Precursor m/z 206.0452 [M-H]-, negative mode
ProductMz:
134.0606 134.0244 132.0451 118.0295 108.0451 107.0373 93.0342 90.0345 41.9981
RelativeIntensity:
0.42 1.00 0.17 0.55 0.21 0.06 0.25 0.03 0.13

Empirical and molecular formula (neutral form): C10H9NO4
Product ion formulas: 134.0606 C8H8NO-; 134.0244 C7H4NO2-; 118.0295 C7H4NO-
Detected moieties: carboxylic acid, benzene ring
Structure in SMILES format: CC(C(=O)O)n1c(=O)oc2ccccc21
Which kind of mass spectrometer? Orbitrap ID-X
Energy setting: NCE 60%
